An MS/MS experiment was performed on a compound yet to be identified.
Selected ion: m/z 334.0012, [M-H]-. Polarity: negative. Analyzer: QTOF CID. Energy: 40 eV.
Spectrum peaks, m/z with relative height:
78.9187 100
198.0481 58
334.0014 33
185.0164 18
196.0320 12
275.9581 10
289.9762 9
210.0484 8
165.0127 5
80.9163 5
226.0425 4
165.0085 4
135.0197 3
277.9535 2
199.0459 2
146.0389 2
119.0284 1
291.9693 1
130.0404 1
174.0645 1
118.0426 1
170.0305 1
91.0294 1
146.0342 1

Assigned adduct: [M-H]-. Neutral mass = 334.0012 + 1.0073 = 335.0085 Da.
Elemental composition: C11H12BrF2N3O2, +1.1 ppm, RDBE 6.
Fragment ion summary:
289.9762 C9H7BrF2N3O-, loss of C2H4O
226.0425 C9H6F2N3O2-, loss of C2H5Br
210.0484 C9H6F2N3O-, loss of C2H5BrO
198.0481 C8H6F2N3O-, loss of C3H5BrO
78.9187 Br-, loss of C11H11F2N3O2; bromide
Output: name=N-[5-bromo-6-(morpholin-4-yl)pyridin-3-yl]-2,2-difluoroacetamide; formula=C11H12BrF2N3O2; smiles=O=C(Nc1cnc(N2CCOCC2)c(Br)c1)C(F)F
